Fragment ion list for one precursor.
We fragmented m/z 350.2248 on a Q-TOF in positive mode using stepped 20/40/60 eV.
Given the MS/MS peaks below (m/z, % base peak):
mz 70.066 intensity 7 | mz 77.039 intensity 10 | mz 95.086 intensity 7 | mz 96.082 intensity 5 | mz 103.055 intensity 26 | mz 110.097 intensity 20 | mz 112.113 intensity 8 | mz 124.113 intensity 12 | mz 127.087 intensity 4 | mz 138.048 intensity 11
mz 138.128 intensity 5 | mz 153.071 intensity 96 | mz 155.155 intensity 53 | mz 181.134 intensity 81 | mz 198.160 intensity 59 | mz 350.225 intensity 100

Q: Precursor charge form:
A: [M+H]+
Q: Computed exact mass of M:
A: 349.2166
Q: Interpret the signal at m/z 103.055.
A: C8H7+
Q: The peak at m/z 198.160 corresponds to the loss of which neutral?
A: C9H9FO
Q: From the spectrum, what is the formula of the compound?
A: C19H28FN3O2
Q: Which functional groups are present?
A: methoxy; tertiary amine; urea; benzene ring; piperidine; aryl fluoride
Q: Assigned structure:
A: C12CCN(C)CC1CCCN2C(=O)NC(C)c1c(F)cccc1OC
